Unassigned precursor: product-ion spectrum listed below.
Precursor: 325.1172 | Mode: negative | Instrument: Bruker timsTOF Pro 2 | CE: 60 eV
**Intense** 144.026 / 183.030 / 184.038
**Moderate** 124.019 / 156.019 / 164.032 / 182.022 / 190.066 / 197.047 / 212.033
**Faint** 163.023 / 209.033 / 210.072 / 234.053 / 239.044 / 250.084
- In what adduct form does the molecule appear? [M-H]-
- Uncharged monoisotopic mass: 326.1242
- Label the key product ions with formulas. 239.044 C11H6F3N2O-; 212.033 C10H5F3NO-; 184.038 C9H5F3N-; 183.030 C9H4F3N-; 182.022 C9H3F3N-; 164.032 C9H4F2N-; 144.026 C9H3FN-; 124.019 C9H2N-
- Provide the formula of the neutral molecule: C16H17F3N2O2
- rdbe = 8
- Functional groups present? amide, alcohol, benzene ring, indole, trifluoromethyl
- Assigned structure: CN(C(=O)c1cc2ccc(C(F)(F)F)cc2[nH]1)C1CCCC1O
